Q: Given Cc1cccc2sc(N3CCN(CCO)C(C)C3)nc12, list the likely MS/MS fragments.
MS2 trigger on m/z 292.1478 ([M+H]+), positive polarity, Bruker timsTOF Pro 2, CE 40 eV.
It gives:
70.0657; 7.7% "C4H8N+" | 84.0812; 8.2% "C5H10N+" | 88.0760; 19.2% "C4H10NO+" | 102.0920; 8.0% "C5H12NO+" | 123.0266; 10.1% | 128.1076; 5.6% "C7H14NO+" | 148.0217; 4.6% "C8H6NS+" | 149.0294; 5.4% "C8H7NS+" | 150.0375; 22.8% "C8H8NS+" | 163.0404; 10.1% | 164.0463; 46.7% | 175.0333; 4.9% "C9H7N2S+" | 176.0496; 4.3% | 177.0492; 9.7% "C9H9N2S+" | 189.0490; 13.5% "C10H9N2S+" | 190.0570; 11.5% "C10H10N2S+" | 191.0640; 100.0% "C10H11N2S+" | 203.0641; 4.5% "C11H11N2S+" | 205.0797; 71.1% "C11H13N2S+" | 231.0952; 46.6% "C13H15N2S+"
CCS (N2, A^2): 170.2
